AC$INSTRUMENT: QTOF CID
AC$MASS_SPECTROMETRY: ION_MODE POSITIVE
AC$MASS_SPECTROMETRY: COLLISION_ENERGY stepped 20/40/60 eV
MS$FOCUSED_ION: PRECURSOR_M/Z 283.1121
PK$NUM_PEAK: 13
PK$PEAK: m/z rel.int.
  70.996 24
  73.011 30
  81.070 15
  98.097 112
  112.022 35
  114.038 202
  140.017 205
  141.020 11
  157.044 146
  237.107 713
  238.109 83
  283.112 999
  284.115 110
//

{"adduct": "[M+H]+", "formula": "C13H18N2O3S", "groups": "carboxylic acid; amide; thiazole", "smiles": "Cc1nc(C)c(C(=O)NC2(C(=O)O)CCCCC2)s1"}
